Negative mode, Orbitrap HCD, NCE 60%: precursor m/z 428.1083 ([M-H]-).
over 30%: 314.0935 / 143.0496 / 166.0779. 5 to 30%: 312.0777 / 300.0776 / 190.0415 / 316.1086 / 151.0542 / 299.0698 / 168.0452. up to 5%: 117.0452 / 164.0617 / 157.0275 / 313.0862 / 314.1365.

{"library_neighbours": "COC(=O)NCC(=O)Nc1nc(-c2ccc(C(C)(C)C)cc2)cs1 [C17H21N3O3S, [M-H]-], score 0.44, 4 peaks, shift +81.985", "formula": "C21H20FN3O4S", "precursor_ion": "C21H19FN3O4S-", "smiles": "CCOc1ccc2ccccc2c1C(=O)Nc1cc2c(cc1F)N(C)S(=O)(=O)N2C"}
